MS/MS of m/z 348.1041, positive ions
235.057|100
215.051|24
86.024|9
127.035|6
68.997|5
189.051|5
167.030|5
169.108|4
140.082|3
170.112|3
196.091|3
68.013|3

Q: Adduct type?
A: [M+H]+
Q: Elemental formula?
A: C18H15F2NO4
Q: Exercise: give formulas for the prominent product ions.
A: 235.057 C13H9F2O2+; 215.051 C13H8FO2+; 189.051 C12H7F2+; 167.030 C9H5F2O+; 127.035 C7H5F2+; 86.024 C3H4NO2+; 68.997 C3HO2+; 68.013 C3H2NO+
Q: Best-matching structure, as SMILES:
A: Oc1ccc2c(c1)OC(N)=C(C(=O)OCC)C2c1ccc(F)cc1F
Q: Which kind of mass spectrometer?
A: Orbitrap ID-X
Q: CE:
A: NCE 60
